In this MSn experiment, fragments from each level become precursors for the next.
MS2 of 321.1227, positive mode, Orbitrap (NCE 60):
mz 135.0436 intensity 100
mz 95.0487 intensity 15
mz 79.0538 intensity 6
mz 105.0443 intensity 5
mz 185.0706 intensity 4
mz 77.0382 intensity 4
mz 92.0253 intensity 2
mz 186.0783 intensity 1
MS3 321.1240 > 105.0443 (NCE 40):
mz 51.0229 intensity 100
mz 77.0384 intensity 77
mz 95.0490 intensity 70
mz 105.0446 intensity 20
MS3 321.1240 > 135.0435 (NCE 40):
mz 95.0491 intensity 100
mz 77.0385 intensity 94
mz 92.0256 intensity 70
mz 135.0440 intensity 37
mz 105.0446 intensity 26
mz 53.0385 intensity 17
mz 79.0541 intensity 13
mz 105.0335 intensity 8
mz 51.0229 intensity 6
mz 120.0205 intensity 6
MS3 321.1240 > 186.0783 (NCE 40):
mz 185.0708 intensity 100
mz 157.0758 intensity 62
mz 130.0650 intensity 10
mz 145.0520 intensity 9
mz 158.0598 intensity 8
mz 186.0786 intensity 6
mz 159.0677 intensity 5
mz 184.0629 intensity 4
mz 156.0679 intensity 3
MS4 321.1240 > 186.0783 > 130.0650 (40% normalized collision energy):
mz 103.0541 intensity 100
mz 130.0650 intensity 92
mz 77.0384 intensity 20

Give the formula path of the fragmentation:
C19H17N2O3+ -(C11H10N2O)-> C8H7O2+
C19H17N2O3+ -(C8H7O2)-> C11H10N2O+ -(C2H2NO)-> C9H8N+
adduct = [M+H]+
formula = C19H16N2O3
class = Isoquinolones and derivatives
smiles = COc1ccccc1C(=O)N1CCn2c1cc1ccccc1c2=O
